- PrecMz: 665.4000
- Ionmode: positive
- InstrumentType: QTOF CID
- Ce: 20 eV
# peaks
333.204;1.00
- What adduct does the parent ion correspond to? [2M+H]+
- Molecular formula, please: C16H24N6O2
- Determine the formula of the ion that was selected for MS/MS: C32H49N12O4+
- Which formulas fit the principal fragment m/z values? 333.204 C16H25N6O2+
